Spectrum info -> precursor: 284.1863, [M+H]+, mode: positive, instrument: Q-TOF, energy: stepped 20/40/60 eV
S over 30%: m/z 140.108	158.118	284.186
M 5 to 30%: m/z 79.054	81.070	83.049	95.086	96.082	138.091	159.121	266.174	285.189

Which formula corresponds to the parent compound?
C15H25NO4
Structural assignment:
O=C(O)CC1CCCN(C(=O)CC2CCOCC2)CC1
